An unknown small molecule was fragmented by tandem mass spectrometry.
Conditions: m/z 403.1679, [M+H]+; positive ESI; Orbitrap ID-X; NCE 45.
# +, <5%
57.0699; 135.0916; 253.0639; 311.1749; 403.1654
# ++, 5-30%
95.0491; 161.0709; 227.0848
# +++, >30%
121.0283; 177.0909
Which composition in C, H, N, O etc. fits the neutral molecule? C21H26N2O4S
Can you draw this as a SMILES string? CCCCOc1ccc(C(=O)Nc2cc(N3CCCS3(=O)=O)ccc2C)cc1
